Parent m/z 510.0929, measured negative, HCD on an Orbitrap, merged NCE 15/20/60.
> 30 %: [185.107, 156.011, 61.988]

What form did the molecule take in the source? [M+Cl]-. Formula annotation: C22H25N3O5S2. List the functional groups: amide; sulfone; secondary amine; benzene ring; indole. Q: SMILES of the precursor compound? CC(=O)Nc1ccc(S(=O)(=O)C2CS(=O)(=O)CC2NCCc2c[nH]c3ccccc23)cc1.
